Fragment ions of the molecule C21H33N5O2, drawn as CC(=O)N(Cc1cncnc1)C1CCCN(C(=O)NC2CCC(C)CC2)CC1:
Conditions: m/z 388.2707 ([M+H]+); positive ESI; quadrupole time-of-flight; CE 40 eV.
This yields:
peak 81.070 I=0.06;
peak 93.045 I=0.22;
peak 96.081 I=0.04;
peak 98.097 I=1.00;
peak 152.082 I=0.05;
peak 205.109 I=0.30;
peak 233.140 I=0.08;
peak 249.171 I=0.15;
peak 275.151 I=0.61
Ion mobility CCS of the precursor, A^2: 202.1
